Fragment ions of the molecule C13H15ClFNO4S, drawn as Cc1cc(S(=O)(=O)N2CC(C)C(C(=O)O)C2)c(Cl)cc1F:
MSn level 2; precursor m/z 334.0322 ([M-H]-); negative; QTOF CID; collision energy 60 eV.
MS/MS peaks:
mz,intensity
77.966,100
143.007,69
151.998,69
150.036,58
179.992,57
132.999,57
91.982,39
109.046,38
